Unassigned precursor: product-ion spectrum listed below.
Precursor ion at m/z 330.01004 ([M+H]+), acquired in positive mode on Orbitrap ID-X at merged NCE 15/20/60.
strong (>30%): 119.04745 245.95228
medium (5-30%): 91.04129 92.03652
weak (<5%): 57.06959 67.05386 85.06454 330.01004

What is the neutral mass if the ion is [M+H]+? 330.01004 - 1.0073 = 329.0028 Da.
The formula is C11H12IN3O (+0.8 ppm, RDBE 7).
Taking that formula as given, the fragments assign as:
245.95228 C6H5IN3+, loss of C5H8O
119.04745 C6H5N3+, loss of C5H8IO
85.06454 C5H9O+, loss of C6H4IN3
Which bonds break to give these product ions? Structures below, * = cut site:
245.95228 *n1nc(I)c2ncccc21
119.04745 *c1nn(*)c2cccnc12
85.06454 *C1CCCCO1
The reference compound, Ic1nn(C2CCCCO2)c2cccnc12, has the formula C11H12IN3O.
